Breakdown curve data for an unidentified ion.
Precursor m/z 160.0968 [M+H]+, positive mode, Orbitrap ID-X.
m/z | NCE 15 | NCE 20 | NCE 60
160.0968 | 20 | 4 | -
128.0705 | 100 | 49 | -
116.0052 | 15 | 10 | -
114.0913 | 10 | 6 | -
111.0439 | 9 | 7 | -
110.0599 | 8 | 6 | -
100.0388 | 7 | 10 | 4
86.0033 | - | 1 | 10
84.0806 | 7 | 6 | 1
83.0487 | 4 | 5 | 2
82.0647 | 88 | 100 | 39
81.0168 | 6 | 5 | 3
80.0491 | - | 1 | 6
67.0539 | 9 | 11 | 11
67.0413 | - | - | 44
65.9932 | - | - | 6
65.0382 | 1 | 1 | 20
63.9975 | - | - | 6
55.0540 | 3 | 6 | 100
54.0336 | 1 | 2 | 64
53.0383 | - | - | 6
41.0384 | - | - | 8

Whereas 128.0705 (C6H10NO2+) is the most intense fragment under gentle conditions, 55.0540 (C4H7+) prevails under harsh ones.
- Fragment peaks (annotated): 128.0705 C6H10NO2+; 114.0913 C6H12NO+; 100.0388 C4H6NO2+; 82.0647 C5H8N+; 67.0539 C5H7+; 67.0413 C4H5N+; 65.0382 C5H5+; 55.0540 C4H7+
- Molecular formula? C7H13NO3
- Structure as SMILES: COC1(C(N)C(=O)O)CCC1
- Title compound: 2-Amino-2-(1-methoxycyclobutyl)acetic acid
